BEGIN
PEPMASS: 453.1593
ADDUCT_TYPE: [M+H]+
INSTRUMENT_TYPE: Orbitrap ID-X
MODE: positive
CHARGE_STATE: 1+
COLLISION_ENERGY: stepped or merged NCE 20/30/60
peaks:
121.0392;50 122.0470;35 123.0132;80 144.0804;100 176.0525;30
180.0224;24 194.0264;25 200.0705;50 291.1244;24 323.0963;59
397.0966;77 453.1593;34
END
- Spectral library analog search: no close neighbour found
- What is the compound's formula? C23H24N4O4S
- Peak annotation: 397.0966 C19H17N4O4S+; 323.0963 C17H15N4OS+; 144.0804 C10H10N+
- Which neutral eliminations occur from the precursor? C4H8 (butene) to 397.0966
- Structure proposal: CC(C)(C)OC(=O)CN1C(=O)C(Sc2nnc(-c3ccncc3)o2)CCc2ccccc21
